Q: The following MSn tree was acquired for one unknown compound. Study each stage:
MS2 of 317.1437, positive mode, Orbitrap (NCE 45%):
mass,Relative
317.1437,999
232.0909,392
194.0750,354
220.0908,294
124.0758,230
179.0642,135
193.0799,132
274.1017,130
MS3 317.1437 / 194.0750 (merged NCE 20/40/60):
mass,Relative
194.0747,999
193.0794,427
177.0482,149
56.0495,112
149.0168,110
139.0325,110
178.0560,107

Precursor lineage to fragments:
C16H21N4OS+, minus C7H9NO gives C9H12N3S+
Question: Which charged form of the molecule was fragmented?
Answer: [M+H]+
Question: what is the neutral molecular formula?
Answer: C16H20N4OS
Question: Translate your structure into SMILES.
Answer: CCc1nc(N2CCN3C(=O)CCC3C2)c2scc(C)c2n1
